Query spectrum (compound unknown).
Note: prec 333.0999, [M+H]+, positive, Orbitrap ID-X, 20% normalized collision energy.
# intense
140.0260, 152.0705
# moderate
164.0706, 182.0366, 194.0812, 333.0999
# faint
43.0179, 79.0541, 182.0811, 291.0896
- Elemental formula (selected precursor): C17H18ClN2O3+
- Elemental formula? C17H17ClN2O3
- How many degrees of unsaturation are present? 10
- Suggested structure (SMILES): CC(=O)N(CN1C(=O)C2CC=CCC2C1=O)c1cccc(Cl)c1
